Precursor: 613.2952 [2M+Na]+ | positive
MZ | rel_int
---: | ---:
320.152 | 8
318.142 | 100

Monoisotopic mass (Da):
295.1532
Formula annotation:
C14H21N3O4
Instrument:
Bruker timsTOF Pro 2
Energy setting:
20 eV
CCS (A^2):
248.4
